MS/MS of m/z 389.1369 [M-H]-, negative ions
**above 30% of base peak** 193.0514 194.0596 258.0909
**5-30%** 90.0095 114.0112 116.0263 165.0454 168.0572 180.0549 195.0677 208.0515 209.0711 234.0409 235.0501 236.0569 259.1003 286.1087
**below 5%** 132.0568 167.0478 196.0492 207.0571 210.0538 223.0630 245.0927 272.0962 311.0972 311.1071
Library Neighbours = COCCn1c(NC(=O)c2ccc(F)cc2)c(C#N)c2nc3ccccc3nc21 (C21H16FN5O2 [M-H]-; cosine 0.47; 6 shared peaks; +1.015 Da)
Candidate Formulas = C20H18N6O3 (+0.4 ppm), C17H19FN6O4 (-2.6 ppm), C17H30ClF3S2 (+3.1 ppm); 138 CHNOPSFCl formulas within 10 ppm
Formula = C20H18N6O3
Precursor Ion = C20H17N6O3-
Smiles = O=C(NOCCO)c1cc(-c2cccnc2)nc2c1cnn2Cc1cccnc1
Instrument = Bruker timsTOF Pro 2
Collision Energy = 60 eV
Ccs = 202.8
